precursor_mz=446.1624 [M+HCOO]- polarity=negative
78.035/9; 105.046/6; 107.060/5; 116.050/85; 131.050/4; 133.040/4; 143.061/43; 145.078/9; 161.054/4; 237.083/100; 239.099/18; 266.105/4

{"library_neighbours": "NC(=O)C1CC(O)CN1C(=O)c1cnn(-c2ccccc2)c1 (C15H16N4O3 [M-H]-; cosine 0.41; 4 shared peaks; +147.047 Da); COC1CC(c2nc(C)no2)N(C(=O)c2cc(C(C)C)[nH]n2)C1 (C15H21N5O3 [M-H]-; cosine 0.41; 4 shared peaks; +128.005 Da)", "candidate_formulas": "C23H20FN5O (-2.5 ppm), C16H25FN5O4P (+3.4 ppm), C15H33ClN3O3PS (-6.7 ppm); 104 CHNOPSFCl formulas within 10 ppm", "formula": "C23H20FN5O", "precursor_ion": "C24H21FN5O3-", "rdbe": "16", "smiles": "O=C(NCc1cccnc1)NCc1cn(-c2ccccc2)nc1-c1ccc(F)cc1", "instrument": "Bruker timsTOF Pro 2", "collision_energy": "60 eV", "ccs": "210.8"}
